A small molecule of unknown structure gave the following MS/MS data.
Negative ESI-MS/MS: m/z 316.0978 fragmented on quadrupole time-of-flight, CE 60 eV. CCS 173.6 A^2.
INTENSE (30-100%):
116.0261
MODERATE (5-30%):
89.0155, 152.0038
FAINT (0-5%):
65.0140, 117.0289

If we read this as [M-H]-, the neutral should be 316.0978 + 1.0073 = 317.1051 Da.
Against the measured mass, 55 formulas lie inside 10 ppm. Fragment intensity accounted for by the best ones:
C10H13F2N7O3 +0.9 ppm, 100%
C12H19N3O5S +1.7 ppm, 100%
C15H16ClN5O +2.3 ppm, 98%
C14H16N5O2P +2.9 ppm, 100%
The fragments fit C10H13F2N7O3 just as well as C15H16ClN5O, but the true formula is C15H16ClN5O (+2.3 ppm, RDBE 10).
Fragment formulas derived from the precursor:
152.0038 C6H3ClN3-, loss of C9H12N2O
116.0261 C6H2N3-, loss of C9H13ClN2O
Which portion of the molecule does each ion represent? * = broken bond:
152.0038 *Nc1ncc(C#N)cc1Cl
116.0261 *Nc1ncc(C#N)cc1*
Candidate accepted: Cn1cc(C2OCCC2CNc2ncc(C#N)cc2Cl)cn1, C15H16ClN5O.
